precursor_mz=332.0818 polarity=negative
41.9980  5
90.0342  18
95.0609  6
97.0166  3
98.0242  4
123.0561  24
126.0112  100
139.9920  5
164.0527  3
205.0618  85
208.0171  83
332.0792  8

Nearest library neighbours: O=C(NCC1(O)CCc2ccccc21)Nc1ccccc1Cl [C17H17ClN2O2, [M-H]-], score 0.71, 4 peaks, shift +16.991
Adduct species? [M-H]-
What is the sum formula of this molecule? C16H16ClN3O3
Resolved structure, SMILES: c1ccc(Cl)c(NC(=O)CCC(=O)NN=C(C)c2ccco2)c1
Compound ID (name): N-(2-chlorophenyl)-4-{2-[1-(2-furyl)ethylidene]hydrazino}-4-oxobutanamide
Instrument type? Orbitrap ID-X
Which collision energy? merged NCE 15/20/60
